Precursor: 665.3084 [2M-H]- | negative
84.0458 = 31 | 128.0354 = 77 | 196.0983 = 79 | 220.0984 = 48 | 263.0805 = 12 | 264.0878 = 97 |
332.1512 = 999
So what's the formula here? C18H23NO5. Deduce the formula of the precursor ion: C36H45N2O10-. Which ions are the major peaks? 332.1512 C18H22NO5-; 264.0878 C13H14NO5-; 220.0984 C12H14NO3-; 128.0354 C5H6NO3-; 84.0458 C4H6NO-. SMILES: COc1cccc(CNC(=O)C2CC2C(=O)O)c1OC1CCCC1. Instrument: Bruker timsTOF Pro 2. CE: 20/40/60 eV combined. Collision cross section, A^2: 251.0.
